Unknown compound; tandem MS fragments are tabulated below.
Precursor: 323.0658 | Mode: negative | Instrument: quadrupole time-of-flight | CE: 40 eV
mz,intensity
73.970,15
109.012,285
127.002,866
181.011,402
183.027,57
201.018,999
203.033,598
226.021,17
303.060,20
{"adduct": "[M-H]-", "formula": "C18H13FN2OS", "groups": "amide, benzene ring, pyridine, aryl fluoride", "smiles": "O=C(Nc1ccncc1)c1c(F)cccc1Sc1ccccc1"}
